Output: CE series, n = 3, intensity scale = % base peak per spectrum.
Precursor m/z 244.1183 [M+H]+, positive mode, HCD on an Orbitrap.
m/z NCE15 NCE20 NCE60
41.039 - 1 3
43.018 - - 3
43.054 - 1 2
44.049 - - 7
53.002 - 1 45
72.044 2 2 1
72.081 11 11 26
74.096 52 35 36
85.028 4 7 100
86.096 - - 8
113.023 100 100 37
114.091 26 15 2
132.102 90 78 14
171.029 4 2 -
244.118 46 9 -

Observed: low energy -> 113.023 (C5H5O3+) base peak; high energy -> 85.028 (C4H5O2+) base peak.
Label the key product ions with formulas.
132.102 C6H14NO2+, 114.091 C6H12NO+, 113.023 C5H5O3+, 85.028 C4H5O2+, 74.096 C4H12N+, 72.081 C4H10N+, 53.002 C3HO+
Best-fit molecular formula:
C11H17NO5
Structure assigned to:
Tepilamide
Please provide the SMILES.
CCN(CC)C(=O)COC(=O)C=CC(=O)OC
